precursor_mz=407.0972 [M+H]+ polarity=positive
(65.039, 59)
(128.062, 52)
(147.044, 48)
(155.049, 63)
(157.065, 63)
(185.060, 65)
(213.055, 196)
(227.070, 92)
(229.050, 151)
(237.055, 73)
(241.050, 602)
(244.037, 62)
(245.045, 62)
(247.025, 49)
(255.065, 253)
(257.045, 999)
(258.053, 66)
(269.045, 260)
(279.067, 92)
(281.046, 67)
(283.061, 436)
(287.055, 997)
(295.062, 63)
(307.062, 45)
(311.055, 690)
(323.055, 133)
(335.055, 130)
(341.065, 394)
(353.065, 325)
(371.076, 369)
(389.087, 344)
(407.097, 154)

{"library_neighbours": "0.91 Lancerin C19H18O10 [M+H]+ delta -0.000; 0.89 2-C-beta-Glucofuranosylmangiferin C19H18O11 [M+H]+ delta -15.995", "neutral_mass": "406.0900", "candidate_formulas": "C19H18O10 (-0.2 ppm), C14H15N8O5P (-0.9 ppm), C17H18ClF3N2O4 (-2.0 ppm), C14H28Cl2N2O3S2 (-4.7 ppm); 113 CHNOPSFCl formulas within 5 ppm", "formula": "C19H18O10", "fragments": "311.055 C17H11O6+; 287.055 C15H11O6+; 257.045 C14H9O5+", "class": "Organoheterocyclic compounds > Benzopyrans", "np_class": "Shikimates and Phenylpropanoids > Xanthones", "groups": "phenol, alcohol, benzene ring", "name": "Neolancerin", "smiles": "O=c1c2cc(O)ccc2oc2cc(O)c(C3OC(CO)C(O)C(O)C3O)c(O)c12", "main_genus": "Hypericum", "instrument": "Orbitrap ID-X, MSn scans merged into one pseudo-MS2", "collision_energy": "NCE 15/20/40/60 merged"}
